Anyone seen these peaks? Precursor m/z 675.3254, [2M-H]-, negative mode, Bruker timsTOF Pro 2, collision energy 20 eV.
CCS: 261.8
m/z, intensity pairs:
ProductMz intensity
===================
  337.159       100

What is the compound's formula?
C17H26N2O3S
Which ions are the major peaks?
337.159 C17H25N2O3S-
Note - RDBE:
6
